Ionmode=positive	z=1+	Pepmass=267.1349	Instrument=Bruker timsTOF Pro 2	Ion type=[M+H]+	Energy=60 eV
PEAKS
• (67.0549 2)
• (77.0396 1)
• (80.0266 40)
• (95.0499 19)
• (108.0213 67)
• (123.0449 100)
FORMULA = C13H18N2O4
FRAGMENTS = 123.0449 C7H7O2+, 108.0213 C6H4O2+, 80.0266 C5H4O+
SMILES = CCc1occc1C(=O)N1CCCC(O)(C(N)=O)C1
